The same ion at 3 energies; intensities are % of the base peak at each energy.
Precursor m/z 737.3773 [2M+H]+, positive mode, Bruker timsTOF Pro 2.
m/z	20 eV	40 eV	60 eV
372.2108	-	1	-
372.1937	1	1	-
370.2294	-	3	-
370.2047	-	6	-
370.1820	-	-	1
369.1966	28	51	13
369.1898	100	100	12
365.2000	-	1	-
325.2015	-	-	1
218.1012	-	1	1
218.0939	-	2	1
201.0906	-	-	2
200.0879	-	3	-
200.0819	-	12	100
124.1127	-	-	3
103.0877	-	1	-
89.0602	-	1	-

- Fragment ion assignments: 200.0819 C11H10N3O+
- Composition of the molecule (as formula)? C20H24N4O3
- Which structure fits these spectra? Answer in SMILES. n1(-c2ccc(C(=O)N3C(C(=O)O)CC4CCCCC43)cn2)nc(C)cc1C
